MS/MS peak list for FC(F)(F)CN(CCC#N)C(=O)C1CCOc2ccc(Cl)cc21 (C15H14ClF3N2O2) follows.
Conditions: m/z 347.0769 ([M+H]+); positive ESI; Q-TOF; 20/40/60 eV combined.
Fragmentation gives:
Strong (> 30 %): [167.026]
Medium (5–30 %): [139.031,103.055,132.057,347.078,131.050]
Weak (≤ 5 %): [77.040,104.063]
Collision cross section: 173.1
